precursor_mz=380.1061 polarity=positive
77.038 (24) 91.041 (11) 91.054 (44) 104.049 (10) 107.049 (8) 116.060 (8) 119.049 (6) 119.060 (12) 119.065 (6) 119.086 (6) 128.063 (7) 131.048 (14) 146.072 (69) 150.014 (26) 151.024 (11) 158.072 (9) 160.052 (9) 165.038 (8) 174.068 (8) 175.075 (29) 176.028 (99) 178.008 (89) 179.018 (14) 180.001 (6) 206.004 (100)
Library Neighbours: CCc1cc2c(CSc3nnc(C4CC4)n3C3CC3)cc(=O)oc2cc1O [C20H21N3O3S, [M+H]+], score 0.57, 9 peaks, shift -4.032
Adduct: [M+H]+
Formula: C20H17N3O3S
Precursor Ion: C20H18N3O3S+
Fragments: 176.028 C8H6N3S+; 146.072 C8H8N3+; 91.054 C7H7+
Smiles: CCc1cc2c(CSc3nncn3-c3ccccc3)cc(=O)oc2cc1O
Instrument: Bruker timsTOF Pro 2
Collision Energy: 60 eV
Ccs: 185.9
